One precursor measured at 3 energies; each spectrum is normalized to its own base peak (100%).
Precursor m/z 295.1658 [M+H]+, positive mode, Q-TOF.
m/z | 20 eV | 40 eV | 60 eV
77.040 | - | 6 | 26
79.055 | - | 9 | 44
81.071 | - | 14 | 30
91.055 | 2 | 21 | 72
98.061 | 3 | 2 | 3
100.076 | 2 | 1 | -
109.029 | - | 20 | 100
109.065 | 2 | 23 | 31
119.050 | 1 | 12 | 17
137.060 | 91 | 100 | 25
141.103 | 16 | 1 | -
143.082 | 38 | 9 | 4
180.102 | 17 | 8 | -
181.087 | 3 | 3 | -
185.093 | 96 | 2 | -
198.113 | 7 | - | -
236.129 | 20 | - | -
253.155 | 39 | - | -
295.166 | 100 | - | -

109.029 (C6H5O2+) becomes the base peak at high energy, while 295.166 (C15H23N2O4+) holds that role at low energy.
FRAGMENTS	253.155 C13H21N2O3+, 236.129 C13H18NO3+, 185.093 C8H13N2O3+, 180.102 C10H14NO2+, 143.082 C6H11N2O2+, 141.103 C7H13N2O+, 137.060 C8H9O2+, 119.050 C8H7O+
FORMULA	C15H22N2O4
NAME	N-({4-[3-(propan-2-yl)furan-2-carbonyl]morpholin-2-yl}methyl)acetamide
SMILES	CC(=O)NCC1CN(C(=O)c2occc2C(C)C)CCO1
